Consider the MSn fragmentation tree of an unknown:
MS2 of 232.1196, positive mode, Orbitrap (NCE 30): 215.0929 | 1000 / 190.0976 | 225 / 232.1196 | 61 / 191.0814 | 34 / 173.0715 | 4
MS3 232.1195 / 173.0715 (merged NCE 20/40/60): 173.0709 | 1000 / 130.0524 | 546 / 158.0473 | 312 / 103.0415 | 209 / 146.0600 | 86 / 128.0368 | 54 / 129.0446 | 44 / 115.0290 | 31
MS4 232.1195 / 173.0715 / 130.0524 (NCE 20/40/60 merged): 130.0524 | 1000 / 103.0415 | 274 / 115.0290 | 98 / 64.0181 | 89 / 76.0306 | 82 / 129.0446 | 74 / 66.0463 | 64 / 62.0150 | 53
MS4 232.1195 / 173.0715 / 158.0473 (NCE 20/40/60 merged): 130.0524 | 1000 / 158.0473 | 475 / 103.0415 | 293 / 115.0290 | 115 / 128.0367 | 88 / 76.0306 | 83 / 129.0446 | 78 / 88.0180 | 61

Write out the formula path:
C11H14N5O+, minus CH5N3 gives C10H9N2O+, minus C2H3O gives C8H6N2+
C11H14N5O+, minus CH5N3 gives C10H9N2O+, minus CH3 gives C9H6N2O+
adduct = [M+H]+
formula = C11H13N5O
smiles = COc1ccc2c(C)nc(N=C(N)N)nc2c1
name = MPO-IN-28
